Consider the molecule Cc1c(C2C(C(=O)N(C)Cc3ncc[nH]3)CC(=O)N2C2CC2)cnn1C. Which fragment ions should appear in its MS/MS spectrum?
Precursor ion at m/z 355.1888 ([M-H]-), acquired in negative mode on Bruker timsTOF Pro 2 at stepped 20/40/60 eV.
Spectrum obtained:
mass: 84.046,112.041,135.093,161.072,275.151,355.188
Int.: 17,100,4,4,61,10
annotation: C4H6NO-,C5H6NO2-,C8H11N2-,C9H9N2O-,C14H19N4O2-,C18H23N6O2-
Ion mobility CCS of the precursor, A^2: 183.0
